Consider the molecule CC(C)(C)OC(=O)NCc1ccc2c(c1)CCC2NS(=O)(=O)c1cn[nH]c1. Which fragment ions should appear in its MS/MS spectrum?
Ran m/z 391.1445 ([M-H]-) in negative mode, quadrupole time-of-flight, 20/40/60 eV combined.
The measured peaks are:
strong (>30%): 317.0724 [C14H13N4O3S-]
medium (5-30%): 146.0031 [C3H4N3O2S-] 291.0938 [C13H15N4O2S-] 391.1461 [C18H23N4O4S-]
weak (<5%): 67.0309 [C3H3N2-] 77.9658 [NO2S-] 129.9836 [C3H2N2O2S-]
CCS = 192.2
